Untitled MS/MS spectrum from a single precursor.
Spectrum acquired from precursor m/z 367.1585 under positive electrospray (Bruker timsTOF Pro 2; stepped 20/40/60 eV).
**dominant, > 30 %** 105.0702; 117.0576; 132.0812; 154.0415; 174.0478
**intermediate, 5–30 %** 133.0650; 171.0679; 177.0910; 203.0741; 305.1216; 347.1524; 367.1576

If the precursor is [M+H]+, then M = 367.1585 - 1.0073 = 366.1512 Da.
82 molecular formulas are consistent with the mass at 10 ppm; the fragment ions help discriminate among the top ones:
C19H24ClFN2O2 +0.5 ppm, 100%
C10H20F2N10OS +0.5 ppm, 100%
C14H21F3N4O4 -0.7 ppm, 100%
C17H20F2N4O3 +2.4 ppm, 100%
The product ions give C17H20F2N4O3 and C14H21F3N4O4 the same support; formula: C17H20F2N4O3 (+2.4 ppm, RDBE 9).
Going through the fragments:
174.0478 C6H6F2N3O+, loss of C11H15NO2
154.0415 C6H5FN3O+, loss of C11H16FNO2
133.0650 C9H9O+, loss of C8H12F2N4O2
132.0812 C9H10N+, loss of C8H11F2N3O3
105.0702 C8H9+, loss of C9H12F2N4O3
Conclusion: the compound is Cn1cc(NC(=O)NCC2(c3ccccc3)COCCO2)c(C(F)F)n1, formula C17H20F2N4O3.
